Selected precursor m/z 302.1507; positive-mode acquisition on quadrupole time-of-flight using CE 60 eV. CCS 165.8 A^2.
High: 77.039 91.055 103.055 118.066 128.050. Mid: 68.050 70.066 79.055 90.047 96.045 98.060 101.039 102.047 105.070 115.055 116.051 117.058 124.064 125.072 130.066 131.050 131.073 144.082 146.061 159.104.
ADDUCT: [M+H]+
FORMULA: C16H19N3O3
FRAGMENTS: 146.061 C9H8NO+, 128.050 C9H6N+, 118.066 C8H8N+, 105.070 C8H9+, 103.055 C8H7+, 91.055 C7H7+, 77.039 C6H5+, 70.066 C4H8N+
NAME: 3-(2-{1,3-dioxo-hexahydro-1H-pyrrolo[1,2-c]imidazol-2-yl}ethyl)-N-methylbenzamide
SMILES: CNC(=O)c1cccc(CCN2C(=O)C3CCCN3C2=O)c1
